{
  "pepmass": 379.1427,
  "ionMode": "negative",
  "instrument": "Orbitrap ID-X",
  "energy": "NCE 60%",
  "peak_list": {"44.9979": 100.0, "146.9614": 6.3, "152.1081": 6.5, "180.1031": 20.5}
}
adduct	[M+HCOO]-
formula	C18H23ClN2O2
smiles	Cc1ccc(N2CC(C(=O)NC3CCCCC3)CC2=O)cc1Cl
